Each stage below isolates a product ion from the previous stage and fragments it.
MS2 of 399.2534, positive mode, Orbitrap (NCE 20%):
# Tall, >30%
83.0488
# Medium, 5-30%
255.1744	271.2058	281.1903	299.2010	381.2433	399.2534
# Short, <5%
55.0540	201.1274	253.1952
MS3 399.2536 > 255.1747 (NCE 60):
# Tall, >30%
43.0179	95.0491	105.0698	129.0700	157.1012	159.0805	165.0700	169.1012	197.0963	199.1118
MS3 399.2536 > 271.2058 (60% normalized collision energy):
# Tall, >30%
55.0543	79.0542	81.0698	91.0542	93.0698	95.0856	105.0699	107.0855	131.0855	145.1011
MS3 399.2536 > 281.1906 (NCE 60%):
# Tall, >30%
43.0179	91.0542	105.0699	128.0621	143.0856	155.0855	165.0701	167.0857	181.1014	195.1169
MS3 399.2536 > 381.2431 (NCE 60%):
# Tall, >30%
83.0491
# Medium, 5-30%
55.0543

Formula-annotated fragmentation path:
C25H35O4+ -(C7H12O3)-> C18H23O+
C25H35O4+ -(C6H8O3)-> C19H27O+
C25H35O4+ -(C5H10O3)-> C20H25O+
C25H35O4+ -(H2O)-> C25H33O3+
In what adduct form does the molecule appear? [M+H-H2O]+
Candidate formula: C25H36O5
Biosynthetic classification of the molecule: Terpenoids / Sesquiterpenoids / Bisabolane sesquiterpenoids
Output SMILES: CC(C)=CCCC1(C)C=CC(OC(=O)C=C(C)C)C(C)(O)C=CC(=O)C(CO)=CC1
Structure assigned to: vibsanin B
